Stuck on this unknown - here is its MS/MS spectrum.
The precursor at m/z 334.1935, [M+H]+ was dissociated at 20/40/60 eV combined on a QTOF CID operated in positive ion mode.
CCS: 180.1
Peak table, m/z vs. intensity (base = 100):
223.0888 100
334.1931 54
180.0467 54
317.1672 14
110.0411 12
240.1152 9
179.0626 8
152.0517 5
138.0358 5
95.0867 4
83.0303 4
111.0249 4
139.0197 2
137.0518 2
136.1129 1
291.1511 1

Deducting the [M+H]+ adduct from the precursor gives 334.1935 - 1.0073 = 333.1862 Da.
The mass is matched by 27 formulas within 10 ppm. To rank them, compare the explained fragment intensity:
C18H24FN3O2 +2.9 ppm, 100%
C13H25ClFN7 +5.5 ppm, 96%
C11H21F2N9O +7.5 ppm, 95%
C11H24FN9S +0.8 ppm, 94%
C21H23N3O +6.3 ppm, 92%
Result: C18H24FN3O2 explains the most MS/MS signal at +2.9 ppm, RDBE 8.
Sub-formulas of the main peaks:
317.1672 C18H22FN2O2+, loss of ammonia (H3N)
240.1152 C11H15FN3O2+, loss of C7H10
223.0888 C11H12FN2O2+, loss of C7H13N
180.0467 C9H7FNO2+, loss of C9H18N2
110.0411 C6H5FN+, loss of C12H20N2O2
Structural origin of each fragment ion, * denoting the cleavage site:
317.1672 *CCN(CC1(*)CCCCC1)C(=O)c1cc(NC(C)=O)ccc1F
240.1152 *NCCN(*)C(=O)c1cc(NC(C)=O)ccc1F
180.0467 *C(=O)c1cc(NC(C)=O)ccc1F
110.0411 *Nc1ccc(F)c(*)c1
These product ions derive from C(C)(=O)Nc1ccc(F)c(C(=O)N2CCNC3(CCCCC3)C2)c1, molecular formula C18H24FN3O2.
